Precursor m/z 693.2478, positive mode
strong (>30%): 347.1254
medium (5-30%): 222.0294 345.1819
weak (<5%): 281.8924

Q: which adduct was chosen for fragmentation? [2M+H]+. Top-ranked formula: C17H19ClN4O2. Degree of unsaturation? 10. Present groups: amide, lactam, benzene ring, pyrazole, aryl chloride. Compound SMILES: CCc1nn(C)cc1NC(=O)c1cc(N2CCCC2=O)ccc1Cl. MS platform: Bruker timsTOF Pro 2. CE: 20/40/60 eV combined. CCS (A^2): 251.4.
